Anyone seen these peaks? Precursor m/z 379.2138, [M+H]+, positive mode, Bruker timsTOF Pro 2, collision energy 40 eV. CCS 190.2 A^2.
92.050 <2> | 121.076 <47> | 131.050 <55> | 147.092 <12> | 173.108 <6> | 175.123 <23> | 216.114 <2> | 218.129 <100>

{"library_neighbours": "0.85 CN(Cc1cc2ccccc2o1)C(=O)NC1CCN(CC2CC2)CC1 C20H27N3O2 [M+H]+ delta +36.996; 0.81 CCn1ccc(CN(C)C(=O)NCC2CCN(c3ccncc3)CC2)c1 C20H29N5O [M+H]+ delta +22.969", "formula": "C22H26N4O2", "precursor_ion": "C22H27N4O2+", "groups": "urea, benzene ring, pyridine, piperidine, furan", "smiles": "c1cc(N2CCC(NC(=O)N(C)Cc3cc4ccccc4o3)CC2)ncc1C", "name": "3-[(1-benzofuran-2-yl)methyl]-3-methyl-1-[1-(5-methylpyridin-2-yl)piperidin-4-yl]urea"}
